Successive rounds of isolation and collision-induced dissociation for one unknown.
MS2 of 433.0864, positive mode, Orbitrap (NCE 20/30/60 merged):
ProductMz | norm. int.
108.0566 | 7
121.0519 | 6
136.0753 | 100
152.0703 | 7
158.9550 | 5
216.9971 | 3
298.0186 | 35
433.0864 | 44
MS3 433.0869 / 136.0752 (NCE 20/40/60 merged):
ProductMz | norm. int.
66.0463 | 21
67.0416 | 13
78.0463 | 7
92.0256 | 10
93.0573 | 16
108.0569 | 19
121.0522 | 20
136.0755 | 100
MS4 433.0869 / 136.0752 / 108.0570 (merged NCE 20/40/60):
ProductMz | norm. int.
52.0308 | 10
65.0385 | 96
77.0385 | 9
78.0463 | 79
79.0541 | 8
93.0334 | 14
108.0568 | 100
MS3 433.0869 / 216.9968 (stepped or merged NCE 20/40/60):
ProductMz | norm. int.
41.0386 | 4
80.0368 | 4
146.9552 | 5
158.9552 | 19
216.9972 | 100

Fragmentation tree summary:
C19H22BrN4O3+, minus C11H12BrN3O2 gives C8H10NO+, minus CH2N gives C7H8O+
ADDUCT	[M+H]+
FORMULA	C19H21BrN4O3
SMILES	COc1ccc(N2CC(C(=O)N3CC(Cn4cc(Br)cn4)C3)CC2=O)cc1
